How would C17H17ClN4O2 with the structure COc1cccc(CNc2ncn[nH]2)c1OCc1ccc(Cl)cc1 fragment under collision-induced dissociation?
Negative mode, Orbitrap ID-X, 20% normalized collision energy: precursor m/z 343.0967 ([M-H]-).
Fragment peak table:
201.0764 -- 100 = C10H9N4O-
217.0713 -- 62 = C10H9N4O2-
82.0276 -- 42 = C2H2N4-
207.0424 -- 40
343.0940 -- 29 = C17H16ClN4O2-
203.0556 -- 15 = C9H7N4O2-
83.0354 -- 13 = C2H3N4-
141.0101 -- 8
